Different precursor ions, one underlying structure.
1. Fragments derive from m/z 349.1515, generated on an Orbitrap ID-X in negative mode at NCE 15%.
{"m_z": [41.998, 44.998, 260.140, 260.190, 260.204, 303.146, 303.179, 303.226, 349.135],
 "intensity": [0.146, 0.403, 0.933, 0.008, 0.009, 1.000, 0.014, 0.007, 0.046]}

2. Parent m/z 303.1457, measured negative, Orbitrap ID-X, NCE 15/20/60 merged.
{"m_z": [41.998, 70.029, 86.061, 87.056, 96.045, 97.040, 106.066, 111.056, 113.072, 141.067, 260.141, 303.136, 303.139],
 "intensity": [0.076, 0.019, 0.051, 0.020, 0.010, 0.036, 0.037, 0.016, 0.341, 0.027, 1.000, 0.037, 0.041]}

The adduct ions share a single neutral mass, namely 304.1533 from 349.1515 as [M+HCOO]-, 304.1530 from 303.1457 as [M-H]-.
1. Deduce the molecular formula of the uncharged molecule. C15H20N4O3
2. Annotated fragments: from the [M+HCOO]- precursor, 303.146 C15H19N4O3-; 260.140 C14H18N3O2-; 41.998 CNO-
3. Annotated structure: Cc1ccc(N2CCC(NC(=O)C(C)NC(N)=O)C2=O)cc1
